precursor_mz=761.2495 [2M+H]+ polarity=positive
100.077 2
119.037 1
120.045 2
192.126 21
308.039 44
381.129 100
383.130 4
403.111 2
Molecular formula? C18H21FN2O4S. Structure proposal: CCN(CC)C(=O)c1cccc(NS(=O)(=O)c2ccc(OC)cc2F)c1. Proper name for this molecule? N,N-diethyl-3-(2-fluoro-4-methoxybenzenesulfonamido)benzamide. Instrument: Bruker timsTOF Pro 2. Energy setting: 60 eV. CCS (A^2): 264.6.
